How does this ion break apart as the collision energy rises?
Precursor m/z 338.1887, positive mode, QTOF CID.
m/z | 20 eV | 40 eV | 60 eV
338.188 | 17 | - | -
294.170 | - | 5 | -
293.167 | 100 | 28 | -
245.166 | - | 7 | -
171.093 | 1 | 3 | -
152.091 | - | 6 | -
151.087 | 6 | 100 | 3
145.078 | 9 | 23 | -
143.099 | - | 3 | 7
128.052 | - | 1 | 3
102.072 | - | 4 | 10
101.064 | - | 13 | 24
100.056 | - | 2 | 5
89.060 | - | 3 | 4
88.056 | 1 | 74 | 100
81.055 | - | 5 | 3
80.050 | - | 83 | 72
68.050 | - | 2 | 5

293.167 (C16H22FN2O2+) rules the low-energy spectrum, and 88.056 (C4H7FN+) rules the high-energy one.
1. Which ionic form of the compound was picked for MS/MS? [M+H]+
2. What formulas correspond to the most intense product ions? 293.167 C16H22FN2O2+; 145.078 C6H10FN2O+; 101.064 C5H8FN+; 88.056 C4H7FN+
3. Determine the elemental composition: C17H24FN3O3
4. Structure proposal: Cc1cccc(C)c1OCCNC(=O)CN1CC(F)CC1C(N)=O
